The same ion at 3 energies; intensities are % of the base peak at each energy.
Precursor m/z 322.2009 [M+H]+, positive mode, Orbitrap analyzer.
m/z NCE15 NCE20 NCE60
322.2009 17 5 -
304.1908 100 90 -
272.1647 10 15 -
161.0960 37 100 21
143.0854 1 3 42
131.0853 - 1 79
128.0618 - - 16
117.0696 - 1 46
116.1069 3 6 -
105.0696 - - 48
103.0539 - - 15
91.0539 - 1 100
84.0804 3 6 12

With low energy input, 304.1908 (C18H26NO3+) is the prominent product ion; with high energy input, 91.0539 (C7H7+) is.
FRAGMENTS	304.1908 C18H26NO3+, 272.1647 C17H22NO2+, 161.0960 C11H13O+, 143.0854 C11H11+, 131.0853 C10H11+, 128.0618 C10H8+, 117.0696 C9H9+, 105.0696 C8H9+
FORMULA	C18H27NO4
SMILES	COCCC(C)(O)CNC(=O)C1(c2ccccc2)CCOCC1
